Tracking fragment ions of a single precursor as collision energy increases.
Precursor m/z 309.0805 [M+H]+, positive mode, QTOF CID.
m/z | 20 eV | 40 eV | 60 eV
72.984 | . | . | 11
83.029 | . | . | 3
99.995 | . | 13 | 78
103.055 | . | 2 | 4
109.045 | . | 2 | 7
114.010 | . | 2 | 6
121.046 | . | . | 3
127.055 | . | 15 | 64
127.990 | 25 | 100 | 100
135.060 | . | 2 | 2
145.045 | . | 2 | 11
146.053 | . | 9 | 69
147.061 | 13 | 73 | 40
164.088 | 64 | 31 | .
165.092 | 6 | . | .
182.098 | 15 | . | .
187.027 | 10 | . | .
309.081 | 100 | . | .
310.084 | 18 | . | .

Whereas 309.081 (C15H15ClFN2O2+) is the most intense fragment under gentle conditions, 127.990 (C5H3ClNO+) prevails under harsh ones.
FRAGMENTS: 187.027 C7H8ClN2O2+, 182.098 C10H13FNO+, 164.088 C10H11FN+, 147.061 C10H8F+, 146.053 C10H7F+, 145.045 C10H6F+, 127.990 C5H3ClNO+, 99.995 C4H3ClN+
FORMULA: C15H14ClFN2O2
SMILES: O=C(c1cc(Cl)c[nH]1)N1CC(O)CC1c1cccc(F)c1
NAME: 1-(4-chloro-1H-pyrrole-2-carbonyl)-5-(3-fluorophenyl)pyrrolidin-3-ol
